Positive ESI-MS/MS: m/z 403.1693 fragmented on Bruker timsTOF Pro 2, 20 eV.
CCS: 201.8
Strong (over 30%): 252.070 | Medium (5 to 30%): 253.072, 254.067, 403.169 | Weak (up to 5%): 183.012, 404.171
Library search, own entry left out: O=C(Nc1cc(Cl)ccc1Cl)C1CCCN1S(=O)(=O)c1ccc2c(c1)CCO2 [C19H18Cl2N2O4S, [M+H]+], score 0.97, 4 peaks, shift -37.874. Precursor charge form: [M+H]+. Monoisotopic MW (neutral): 402.1613. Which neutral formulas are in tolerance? C22H22N6S (-1.6 ppm), C21H26N2O4S (+1.7 ppm), C12H27ClN6O7 (-2.4 ppm), C18H24F2N2O6 (+4.4 ppm), C15H26ClF3N4O3 (-6.3 ppm); 132 CHNOPSFCl formulas within 10 ppm. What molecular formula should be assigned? C21H26N2O4S. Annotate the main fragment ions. 252.070 C12H14NO3S+. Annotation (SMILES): CCCOc1ccccc1NC(=O)c1cc(S(=O)(=O)N2CCCC2)ccc1C. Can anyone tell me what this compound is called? 2-methyl-N-(2-propoxyphenyl)-5-(pyrrolidine-1-sulfonyl)benzamide.
